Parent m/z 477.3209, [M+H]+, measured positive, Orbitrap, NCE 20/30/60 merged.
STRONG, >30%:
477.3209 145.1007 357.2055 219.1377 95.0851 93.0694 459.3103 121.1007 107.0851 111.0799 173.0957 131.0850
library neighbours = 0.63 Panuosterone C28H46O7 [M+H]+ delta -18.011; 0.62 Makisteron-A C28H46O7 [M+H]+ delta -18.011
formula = C28H44O6
class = Steroids and steroid derivatives / Bile acids, alcohols and derivatives
smiles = C=C(CC(O)C(C)(O)C1CCC2(O)C3=CC(=O)C4CC(O)C(O)CC4(C)C3CCC12C)C(C)C
name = Ergosta-7,24(28)-dien-6-one, 2,3,14,20,22-pentahydroxy-, (2beta,3beta,5beta,22R)-
